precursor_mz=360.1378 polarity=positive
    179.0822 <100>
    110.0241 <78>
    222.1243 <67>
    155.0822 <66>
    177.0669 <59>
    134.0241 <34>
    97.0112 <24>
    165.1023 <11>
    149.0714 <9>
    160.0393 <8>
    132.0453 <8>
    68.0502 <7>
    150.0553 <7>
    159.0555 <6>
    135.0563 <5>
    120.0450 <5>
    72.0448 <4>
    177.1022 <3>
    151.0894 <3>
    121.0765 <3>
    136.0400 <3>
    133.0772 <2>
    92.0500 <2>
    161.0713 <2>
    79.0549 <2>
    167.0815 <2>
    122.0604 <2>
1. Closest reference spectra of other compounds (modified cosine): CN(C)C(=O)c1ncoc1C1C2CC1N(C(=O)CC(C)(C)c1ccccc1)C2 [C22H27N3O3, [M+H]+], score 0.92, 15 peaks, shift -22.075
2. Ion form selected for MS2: [M+H]+
3. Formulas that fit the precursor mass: C18H21N3O3S (+0.4 ppm), C13H16F3N7O2 (-3.4 ppm), C11H26N3O6PS (+7.0 ppm), C12H19FN7O3P (+9.5 ppm); 78 CHNOPSFCl formulas within 10 ppm
4. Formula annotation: C18H21N3O3S
5. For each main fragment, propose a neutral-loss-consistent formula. 222.1243 C11H16N3O2+; 179.0822 C9H11N2O2+; 110.0241 C5H4NO2+
6. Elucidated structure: CN(C)C(=O)c1ncoc1C1C2CC1N(C(=O)CCc1ccsc1)C2
7. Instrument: Bruker timsTOF Pro 2
8. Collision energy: 40 eV
9. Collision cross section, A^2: 176.0
